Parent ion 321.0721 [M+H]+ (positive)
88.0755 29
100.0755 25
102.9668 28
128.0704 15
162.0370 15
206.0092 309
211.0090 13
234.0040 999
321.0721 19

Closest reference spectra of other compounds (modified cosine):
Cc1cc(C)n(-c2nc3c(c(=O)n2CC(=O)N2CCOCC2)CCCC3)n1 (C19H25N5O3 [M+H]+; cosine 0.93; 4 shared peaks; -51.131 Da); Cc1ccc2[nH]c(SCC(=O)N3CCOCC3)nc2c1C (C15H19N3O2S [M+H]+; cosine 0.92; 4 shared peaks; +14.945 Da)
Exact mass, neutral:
320.0653
Formula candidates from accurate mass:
C14H18ClFO3S (-0.3 ppm), C15H16N2O2S2 (-1.6 ppm), C9H13ClF4N4O2 (-4.7 ppm); 44 CHNOPSFCl formulas within 5 ppm
Candidate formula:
C15H16N2O2S2
Characteristic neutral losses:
C4H9NO (morpholine) to 234.0040
Any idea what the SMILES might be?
O=C(CSc1nc(-c2ccccc2)cs1)N1CCOCC1
Instrument:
Orbitrap ID-X
Energy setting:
NCE 30
